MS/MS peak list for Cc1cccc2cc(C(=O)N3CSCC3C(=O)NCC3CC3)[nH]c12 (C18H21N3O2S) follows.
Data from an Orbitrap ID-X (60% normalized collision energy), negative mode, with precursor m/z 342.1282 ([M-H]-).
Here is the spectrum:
Ion m/z	278.129	224.082	199.087	172.076	165.066	156.081	155.061	139.087	130.066	98.061	86.024	41.998
INTENSITY	7.0	5.4	4.1	5.4	3.7	4.6	9.9	10.6	100.0	3.1	24.0	7.9
label	C17H16N3O-	C13H10N3O-	C12H11N2O-	C11H10NO-	C8H9N2O2-	-	C10H7N2-	C7H11N2O-	C9H8N-	C5H8NO-	-	CNO-
